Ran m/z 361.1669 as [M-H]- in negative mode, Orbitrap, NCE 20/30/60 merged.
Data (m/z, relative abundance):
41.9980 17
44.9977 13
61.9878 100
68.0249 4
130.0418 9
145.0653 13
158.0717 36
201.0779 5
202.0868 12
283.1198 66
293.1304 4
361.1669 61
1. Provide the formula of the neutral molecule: C21H22N4O2
2. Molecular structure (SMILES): Cn1cc(C(=O)NCC2(C(O)c3ccccc3)CC2)c(-c2cccnc2)n1
